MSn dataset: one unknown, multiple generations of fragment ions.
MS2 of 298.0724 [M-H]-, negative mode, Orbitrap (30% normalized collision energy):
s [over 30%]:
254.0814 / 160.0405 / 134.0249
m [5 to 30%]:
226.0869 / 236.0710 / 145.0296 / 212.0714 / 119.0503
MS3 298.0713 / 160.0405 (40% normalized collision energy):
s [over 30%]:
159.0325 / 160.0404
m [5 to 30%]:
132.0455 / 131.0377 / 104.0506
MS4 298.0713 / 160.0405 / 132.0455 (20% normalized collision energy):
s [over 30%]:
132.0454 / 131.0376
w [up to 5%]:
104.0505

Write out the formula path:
C16H12NO5-, minus C7H6O3 gives C9H6NO2-, minus CO gives C8H6NO-
- Neutral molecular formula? C16H13NO5
- To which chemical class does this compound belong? Phenylpropanoids and polyketides > Cinnamic acids and derivatives > Hydroxycinnamic acids and derivatives
- Which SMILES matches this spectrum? c1(O)ccc(C=CC(=O)Nc2ccc(O)cc2C(=O)O)cc1
- Proposed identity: Avenanthramide A
- In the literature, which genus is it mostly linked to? Avena
